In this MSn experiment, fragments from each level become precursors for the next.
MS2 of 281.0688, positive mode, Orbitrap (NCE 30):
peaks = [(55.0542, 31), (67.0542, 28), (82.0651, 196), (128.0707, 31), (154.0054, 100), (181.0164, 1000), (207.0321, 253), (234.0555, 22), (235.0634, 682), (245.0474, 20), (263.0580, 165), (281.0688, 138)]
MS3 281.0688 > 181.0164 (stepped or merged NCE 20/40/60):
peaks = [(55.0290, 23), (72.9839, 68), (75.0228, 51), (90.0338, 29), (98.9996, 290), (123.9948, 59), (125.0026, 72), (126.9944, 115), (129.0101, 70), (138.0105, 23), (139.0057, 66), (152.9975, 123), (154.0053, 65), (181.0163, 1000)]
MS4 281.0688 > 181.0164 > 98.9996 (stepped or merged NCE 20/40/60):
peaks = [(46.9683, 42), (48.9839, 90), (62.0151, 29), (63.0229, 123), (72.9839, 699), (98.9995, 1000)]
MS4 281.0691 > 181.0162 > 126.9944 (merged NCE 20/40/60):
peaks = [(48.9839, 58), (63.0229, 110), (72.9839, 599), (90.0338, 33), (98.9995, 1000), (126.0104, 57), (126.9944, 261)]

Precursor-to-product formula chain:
C13H14ClN2O3+ -(C5H8O2)-> C8H6ClN2O+ -(C2H2N2)-> C6H4ClO+
ADDUCT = [M+H]+
FORMULA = C13H13ClN2O3
SMILES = C1CN(c2noc3ccc(Cl)cc23)CCC1C(=O)O
NAME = 1-(5-chloro-1,2-benzoxazol-3-yl)piperidine-4-carboxylic acid
